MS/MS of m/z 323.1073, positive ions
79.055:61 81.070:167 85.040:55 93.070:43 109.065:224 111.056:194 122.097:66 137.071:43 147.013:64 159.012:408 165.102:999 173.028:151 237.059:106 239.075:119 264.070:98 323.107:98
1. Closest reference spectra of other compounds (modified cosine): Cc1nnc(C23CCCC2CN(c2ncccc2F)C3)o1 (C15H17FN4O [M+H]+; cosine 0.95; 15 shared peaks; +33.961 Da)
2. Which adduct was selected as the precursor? [M+H]+
3. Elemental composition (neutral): C15H16ClFN4O
4. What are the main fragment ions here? 173.028 C7H7ClFN2+, 165.102 C9H13N2O+, 159.012 C6H5ClFN2+, 111.056 C5H7N2O+, 81.070 C6H9+
5. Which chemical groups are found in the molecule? pyridine; pyrrolidine; aryl fluoride; aryl chloride
6. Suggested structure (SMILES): Cc1nnc(C23CCCC2CN(c2ncc(Cl)cc2F)C3)o1
7. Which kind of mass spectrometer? Bruker timsTOF Pro 2
8. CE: 40 eV
9. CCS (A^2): 168.7
